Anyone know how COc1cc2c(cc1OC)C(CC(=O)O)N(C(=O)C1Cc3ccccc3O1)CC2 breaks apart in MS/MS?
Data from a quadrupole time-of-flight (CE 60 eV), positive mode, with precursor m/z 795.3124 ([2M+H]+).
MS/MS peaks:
big peaks (> 30 %): 119.0512 177.0916 191.0929 191.1102 192.1020 209.1346 217.0861 219.1017 234.1113 380.1505
mid-size peaks (5–30 %): 192.1129 354.1720
